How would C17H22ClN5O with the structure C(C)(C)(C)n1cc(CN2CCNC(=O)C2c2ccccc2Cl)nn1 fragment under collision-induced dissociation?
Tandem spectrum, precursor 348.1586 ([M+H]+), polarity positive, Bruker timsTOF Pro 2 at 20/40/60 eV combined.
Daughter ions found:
110.097 21
125.016 20 C7H6Cl+
140.027 31 C7H7ClN+
193.054 23 C10H10ClN2+
195.069 23 C10H12ClN2+
211.065 45 C10H12ClN2O+
221.057 14
247.066 21
264.100 43 C12H15ClN5+
292.097 100 C13H15ClN5O+
320.164 35 C16H23ClN5+
348.159 55 C17H23ClN5O+
CCS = 183.1
